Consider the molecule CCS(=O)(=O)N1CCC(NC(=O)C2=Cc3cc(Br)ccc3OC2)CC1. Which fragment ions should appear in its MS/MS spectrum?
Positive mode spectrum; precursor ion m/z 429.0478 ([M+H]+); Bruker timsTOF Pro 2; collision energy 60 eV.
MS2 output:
Mz = { 208.9608, 192.9654, 114.0470, 236.9543, 130.0424, 102.0474 };
ab = { 999, 455, 287, 285, 198, 95 };
Ion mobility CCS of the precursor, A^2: 191.8
